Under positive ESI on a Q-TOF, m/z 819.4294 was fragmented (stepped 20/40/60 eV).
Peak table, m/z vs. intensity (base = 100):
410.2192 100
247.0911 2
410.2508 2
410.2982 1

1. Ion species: [2M+H]+
2. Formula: C22H27N5O3
3. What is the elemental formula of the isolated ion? C44H55N10O6+
